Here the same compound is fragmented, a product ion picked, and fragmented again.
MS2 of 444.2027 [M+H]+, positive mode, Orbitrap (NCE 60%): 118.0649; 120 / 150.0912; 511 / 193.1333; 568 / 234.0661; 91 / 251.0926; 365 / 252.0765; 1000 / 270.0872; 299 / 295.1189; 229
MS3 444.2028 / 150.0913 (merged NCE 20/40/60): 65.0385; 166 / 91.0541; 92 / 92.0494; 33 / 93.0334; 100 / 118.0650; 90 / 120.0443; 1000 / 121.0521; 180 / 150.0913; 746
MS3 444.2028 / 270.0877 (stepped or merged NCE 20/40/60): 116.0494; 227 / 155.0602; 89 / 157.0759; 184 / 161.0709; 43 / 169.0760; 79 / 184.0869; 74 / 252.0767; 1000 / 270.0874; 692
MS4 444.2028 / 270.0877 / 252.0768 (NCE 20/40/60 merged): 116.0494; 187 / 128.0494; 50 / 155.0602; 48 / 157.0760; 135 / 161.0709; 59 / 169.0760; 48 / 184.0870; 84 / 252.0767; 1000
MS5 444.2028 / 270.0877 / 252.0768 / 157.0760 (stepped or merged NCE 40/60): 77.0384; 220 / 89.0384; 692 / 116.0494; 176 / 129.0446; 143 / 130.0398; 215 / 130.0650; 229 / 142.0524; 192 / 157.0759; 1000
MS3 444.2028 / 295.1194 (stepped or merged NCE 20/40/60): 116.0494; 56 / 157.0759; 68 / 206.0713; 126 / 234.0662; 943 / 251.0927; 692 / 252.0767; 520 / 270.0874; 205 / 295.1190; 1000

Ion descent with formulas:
C25H26N5O3+, minus C16H14N4O2 gives C9H12NO+
C25H26N5O3+, minus C9H11NO gives C16H15N4O2+
Question: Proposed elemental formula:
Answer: C25H25N5O3
Question: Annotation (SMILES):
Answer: COc1ccccc1N1CCN(C(=O)c2c[nH]c3c(c(C)nn3-c3ccccc3)c2=O)CC1
